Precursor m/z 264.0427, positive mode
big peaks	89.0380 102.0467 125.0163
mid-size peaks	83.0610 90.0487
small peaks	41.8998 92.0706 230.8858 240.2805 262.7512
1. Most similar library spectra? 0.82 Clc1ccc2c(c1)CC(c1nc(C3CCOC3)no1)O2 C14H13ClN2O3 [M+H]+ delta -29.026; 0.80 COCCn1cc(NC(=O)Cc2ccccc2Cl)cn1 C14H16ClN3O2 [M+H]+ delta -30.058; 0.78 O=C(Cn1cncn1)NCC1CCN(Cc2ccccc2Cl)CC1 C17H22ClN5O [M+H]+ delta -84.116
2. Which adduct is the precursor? [M+H-H2O]+
3. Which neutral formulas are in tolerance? C14H7F4NO (-1.4 ppm), C13H12ClNO4 (+1.8 ppm), C11H14ClF2NOS (+2.6 ppm), C11H8F5NO2 (-5.4 ppm), C8H12ClF4NO3 (+6.4 ppm); 42 CHNOPSFCl formulas within 10 ppm
4. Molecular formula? C13H12ClNO4
5. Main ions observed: 125.0163 C7H6Cl+; 102.0467 C8H6+; 89.0380 C7H5+
6. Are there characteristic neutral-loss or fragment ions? 125.0163 = chlorobenzyl
7. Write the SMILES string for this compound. O=C(NC1(C(=O)O)CC1)C1Cc2cc(Cl)ccc2O1
8. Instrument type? Bruker timsTOF Pro 2
9. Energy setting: 60 eV
10. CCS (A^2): 163.0
